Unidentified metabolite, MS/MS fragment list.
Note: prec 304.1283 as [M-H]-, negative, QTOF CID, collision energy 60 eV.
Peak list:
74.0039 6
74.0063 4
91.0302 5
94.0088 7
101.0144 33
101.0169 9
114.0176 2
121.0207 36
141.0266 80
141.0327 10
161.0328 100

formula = C13H18F3N3O2
smiles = CC(C)(C)C(CO)NC(=O)Nc1ccc(C(F)(F)F)nc1
